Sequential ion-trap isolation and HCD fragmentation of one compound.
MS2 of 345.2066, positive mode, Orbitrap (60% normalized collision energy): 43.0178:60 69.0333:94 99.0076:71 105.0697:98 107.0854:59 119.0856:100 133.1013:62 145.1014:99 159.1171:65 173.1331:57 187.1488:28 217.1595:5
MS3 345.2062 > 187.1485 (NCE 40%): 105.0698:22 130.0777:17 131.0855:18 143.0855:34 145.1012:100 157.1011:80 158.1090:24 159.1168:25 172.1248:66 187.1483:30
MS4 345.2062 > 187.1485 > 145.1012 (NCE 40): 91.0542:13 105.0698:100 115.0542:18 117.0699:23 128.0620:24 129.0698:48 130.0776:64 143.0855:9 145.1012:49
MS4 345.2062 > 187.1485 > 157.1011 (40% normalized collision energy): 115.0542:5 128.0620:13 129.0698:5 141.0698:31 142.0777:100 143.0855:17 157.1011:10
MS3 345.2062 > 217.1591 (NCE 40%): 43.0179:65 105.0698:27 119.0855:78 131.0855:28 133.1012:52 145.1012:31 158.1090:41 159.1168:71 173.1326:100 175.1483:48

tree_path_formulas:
C21H29O4+ -(C7H10O4)-> C14H19+ -(C3H6)-> C11H13+
C21H29O4+ -(C7H10O4)-> C14H19+ -(C2H6)-> C12H13+
C21H29O4+ -(C6H8O3)-> C15H21O+
Ion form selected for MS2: [M+H]+. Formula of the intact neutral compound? C21H28O4. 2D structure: CC1CC(=O)C2=C(O1)OC1(C)CCC3C(C)(C)C=CC(=O)C3(C)C1C2.
